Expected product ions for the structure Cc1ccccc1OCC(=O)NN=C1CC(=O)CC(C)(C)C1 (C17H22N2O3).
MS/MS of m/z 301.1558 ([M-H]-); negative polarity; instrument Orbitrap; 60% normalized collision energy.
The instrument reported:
107.0496 100 C7H7O-
137.0964 19
123.0809 5 C8H11O-
